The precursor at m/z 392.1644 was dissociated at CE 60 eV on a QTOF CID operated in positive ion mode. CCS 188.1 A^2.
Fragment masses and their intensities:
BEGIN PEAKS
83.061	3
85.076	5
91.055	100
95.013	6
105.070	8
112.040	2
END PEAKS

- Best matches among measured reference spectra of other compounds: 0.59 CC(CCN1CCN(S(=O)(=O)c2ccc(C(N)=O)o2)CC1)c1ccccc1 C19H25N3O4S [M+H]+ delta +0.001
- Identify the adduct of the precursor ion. [M+H]+
- Possible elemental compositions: C19H25N3O4S (+1.4 ppm), C10H24F2N7O5P (+6.8 ppm), C19H22FN3O5 (+7.1 ppm), C18H24F3NO5 (-9.0 ppm), C15H26F4NO4P (+9.1 ppm); 106 CHNOPSFCl formulas within 10 ppm
- Anyone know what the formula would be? C19H25N3O4S
- How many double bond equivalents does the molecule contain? 9
- Substructure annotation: amide; tertiary amine; sulfonamide; benzene ring; piperazine; furan
- Proposed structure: CC(C)(CN1CCN(S(=O)(=O)c2ccc(C(N)=O)o2)CC1)c1ccccc1
